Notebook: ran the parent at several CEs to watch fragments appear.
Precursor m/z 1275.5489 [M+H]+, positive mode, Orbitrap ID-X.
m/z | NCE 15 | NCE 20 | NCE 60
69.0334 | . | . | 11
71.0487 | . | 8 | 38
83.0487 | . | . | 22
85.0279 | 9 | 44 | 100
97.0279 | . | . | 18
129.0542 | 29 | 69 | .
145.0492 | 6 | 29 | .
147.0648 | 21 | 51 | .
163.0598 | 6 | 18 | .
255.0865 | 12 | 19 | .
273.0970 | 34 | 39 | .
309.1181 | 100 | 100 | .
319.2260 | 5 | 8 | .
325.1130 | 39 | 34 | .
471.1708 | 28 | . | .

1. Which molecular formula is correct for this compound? C56H90O32
2. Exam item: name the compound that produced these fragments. Rebaudioside n
3. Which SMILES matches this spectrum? C=C1CC23CCC4C(C)(C(=O)OC5OC(CO)C(O)C(OC6OC(CO)C(O)C(O)C6O)C5OC5OC(C)C(O)C(O)C5O)CCCC4(C)C2CCC1(OC1OC(CO)C(O)C(OC2OC(CO)C(O)C(O)C2O)C1OC1OC(CO)C(O)C(O)C1O)C3
